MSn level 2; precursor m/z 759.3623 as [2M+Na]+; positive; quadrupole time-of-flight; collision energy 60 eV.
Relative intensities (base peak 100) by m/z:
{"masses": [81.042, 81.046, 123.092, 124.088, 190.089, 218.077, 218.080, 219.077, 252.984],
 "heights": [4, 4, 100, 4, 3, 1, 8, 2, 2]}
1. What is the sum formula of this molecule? C20H24N4O3
2. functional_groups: carboxylic acid, amide, benzene ring, pyrrolidine
3. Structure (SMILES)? c1(C)nc(C)nn1-c1ccc(C(=O)N2C(C(=O)O)CC3CCCCC32)cc1
